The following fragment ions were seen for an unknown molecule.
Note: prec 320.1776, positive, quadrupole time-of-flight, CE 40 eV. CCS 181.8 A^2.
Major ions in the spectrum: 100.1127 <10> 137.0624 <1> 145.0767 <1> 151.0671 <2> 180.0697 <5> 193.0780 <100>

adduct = [M+H]+
formula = C17H22FN3O2
smiles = C1CCCCN(C(=O)CNc2cc3c(cc2F)NC(=O)CC3)C1
